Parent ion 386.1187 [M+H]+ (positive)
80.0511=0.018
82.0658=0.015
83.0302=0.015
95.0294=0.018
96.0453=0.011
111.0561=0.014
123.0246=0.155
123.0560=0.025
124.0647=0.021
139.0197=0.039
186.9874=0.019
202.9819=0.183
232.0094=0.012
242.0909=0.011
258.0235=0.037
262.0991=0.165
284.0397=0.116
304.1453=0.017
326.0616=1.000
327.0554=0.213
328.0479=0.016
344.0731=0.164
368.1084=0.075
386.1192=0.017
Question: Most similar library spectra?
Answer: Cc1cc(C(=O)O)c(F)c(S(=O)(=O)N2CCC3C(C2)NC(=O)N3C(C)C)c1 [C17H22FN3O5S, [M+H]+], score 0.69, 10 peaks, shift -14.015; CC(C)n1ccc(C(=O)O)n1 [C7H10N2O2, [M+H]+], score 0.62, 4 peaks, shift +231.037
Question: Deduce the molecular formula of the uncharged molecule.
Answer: C16H20FN3O5S
Question: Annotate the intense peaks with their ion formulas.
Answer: 368.1084 C16H19FN3O4S+, 344.0731 C13H15FN3O5S+, 327.0554 C14H14FNO5S+, 326.0616 C13H13FN3O4S+, 284.0397 C12H11FNO4S+, 202.9819 C7H4FO4S+, 139.0197 C7H4FO2+, 123.0246 C7H4FO+
Question: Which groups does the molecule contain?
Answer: carboxylic acid, sulfonamide, urea, benzene ring, piperidine, aryl fluoride
Question: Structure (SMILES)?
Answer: CC(C)N1C(=O)NC2CN(S(=O)(=O)c3ccc(C(=O)O)cc3F)CCC21
Question: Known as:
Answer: 4-{[(3aR,7aS)-2-oxo-1-(propan-2-yl)-octahydro-1H-imidazo[4,5-c]pyridin-5-yl]sulfonyl}-3-fluorobenzoic acid
Question: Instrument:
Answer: Bruker timsTOF Pro 2
Question: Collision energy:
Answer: 40 eV
Question: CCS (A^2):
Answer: 183.9
